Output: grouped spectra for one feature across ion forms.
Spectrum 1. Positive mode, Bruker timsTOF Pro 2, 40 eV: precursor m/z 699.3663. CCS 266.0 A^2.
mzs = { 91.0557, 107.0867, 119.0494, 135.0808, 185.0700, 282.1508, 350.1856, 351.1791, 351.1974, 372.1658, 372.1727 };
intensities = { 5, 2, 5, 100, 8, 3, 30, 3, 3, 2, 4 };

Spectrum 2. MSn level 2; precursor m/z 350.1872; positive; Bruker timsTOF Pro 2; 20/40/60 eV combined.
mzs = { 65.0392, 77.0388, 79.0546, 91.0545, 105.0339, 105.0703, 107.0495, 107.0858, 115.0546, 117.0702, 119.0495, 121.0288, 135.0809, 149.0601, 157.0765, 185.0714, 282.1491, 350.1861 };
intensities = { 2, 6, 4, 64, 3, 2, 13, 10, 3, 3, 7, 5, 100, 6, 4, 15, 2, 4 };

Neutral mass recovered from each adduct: 349.1795 from 699.3663 as [2M+H]+, 349.1799 from 350.1872 as [M+H]+.
Which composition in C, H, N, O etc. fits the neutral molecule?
C21H23N3O2
MS2 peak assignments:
from the [M+H]+ precursor, 185.0714 C11H9N2O+, 135.0809 C9H11O+, 107.0858 C8H11+, 107.0495 C7H7O+, 91.0545 C7H7+
Output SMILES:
CCOc1ccccc1CN(C)C(=O)c1ccc(Cn2cccn2)cc1
